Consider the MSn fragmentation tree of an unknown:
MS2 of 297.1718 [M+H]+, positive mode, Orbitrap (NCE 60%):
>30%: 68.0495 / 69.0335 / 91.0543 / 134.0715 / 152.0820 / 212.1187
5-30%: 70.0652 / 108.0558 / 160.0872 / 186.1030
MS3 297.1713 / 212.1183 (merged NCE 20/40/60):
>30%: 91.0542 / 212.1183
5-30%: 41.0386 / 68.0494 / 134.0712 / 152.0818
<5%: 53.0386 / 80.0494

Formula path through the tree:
C17H21N4O+, minus C4H7NO gives C13H14N3+
Question: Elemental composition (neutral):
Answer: C17H20N4O
Question: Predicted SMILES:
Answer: O=C(NC1CCc2nnc(Cc3ccccc3)n2C1)C1CC1
